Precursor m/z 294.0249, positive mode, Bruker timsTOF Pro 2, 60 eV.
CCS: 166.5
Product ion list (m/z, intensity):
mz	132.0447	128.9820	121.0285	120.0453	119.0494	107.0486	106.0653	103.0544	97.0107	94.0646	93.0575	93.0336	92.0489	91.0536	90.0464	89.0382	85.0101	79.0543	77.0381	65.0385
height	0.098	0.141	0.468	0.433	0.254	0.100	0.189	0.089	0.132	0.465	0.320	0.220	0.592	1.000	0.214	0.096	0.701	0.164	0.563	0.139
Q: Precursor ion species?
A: [M+H]+
Q: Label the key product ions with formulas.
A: 92.0489 C6H6N+, 85.0101 C4H5S+, 77.0381 C6H5+
Q: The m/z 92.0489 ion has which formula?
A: C6H6N+
Q: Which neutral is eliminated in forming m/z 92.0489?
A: C7H6O3S2
Q: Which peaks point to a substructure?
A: 77.0381 = phenyl
Q: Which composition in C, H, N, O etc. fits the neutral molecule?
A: C13H11NO3S2
Q: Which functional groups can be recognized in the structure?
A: carboxylic acid; amide; thioether; benzene ring; thiophene
Q: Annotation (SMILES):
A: O=C(CSc1cccs1)Nc1ccc(C(=O)O)cc1
